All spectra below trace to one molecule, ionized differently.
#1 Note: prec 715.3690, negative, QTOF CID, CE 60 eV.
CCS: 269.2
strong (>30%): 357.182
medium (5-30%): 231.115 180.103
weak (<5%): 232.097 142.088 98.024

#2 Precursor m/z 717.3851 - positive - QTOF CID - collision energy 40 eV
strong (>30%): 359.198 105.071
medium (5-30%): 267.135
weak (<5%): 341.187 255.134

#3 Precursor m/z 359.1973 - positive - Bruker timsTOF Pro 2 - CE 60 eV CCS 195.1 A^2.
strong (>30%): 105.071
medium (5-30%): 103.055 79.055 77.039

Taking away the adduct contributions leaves 358.1881 from 715.3690 as [2M-H]-, 358.1889 from 717.3851 as [2M+H]+, 358.1900 from 359.1973 as [M+H]+.
Question: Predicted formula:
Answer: C20H26N2O4
Question: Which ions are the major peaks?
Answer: from the [2M-H]- precursor, 357.182 C20H25N2O4-; 232.097 C13H14NO3-; 231.115 C13H15N2O2-; 180.103 C10H14NO2-; 98.024 C4H4NO2-
Question: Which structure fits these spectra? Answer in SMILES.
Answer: Cc1ccc(CN2CC(C(=O)NC3CCC(C(=O)O)CC3)CC2=O)cc1
Question: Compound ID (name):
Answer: 4-{1-[(4-methylphenyl)methyl]-5-oxopyrrolidine-3-amido}cyclohexane-1-carboxylic acid
